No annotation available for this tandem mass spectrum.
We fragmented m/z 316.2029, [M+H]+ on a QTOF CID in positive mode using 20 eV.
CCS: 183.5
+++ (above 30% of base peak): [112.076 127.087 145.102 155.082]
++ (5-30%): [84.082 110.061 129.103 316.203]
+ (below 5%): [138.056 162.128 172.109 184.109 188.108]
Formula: C18H25N3O2
Smiles: Cc1ccc(C2CC2NC(=O)N2CCC(C(N)=O)CC2)cc1C
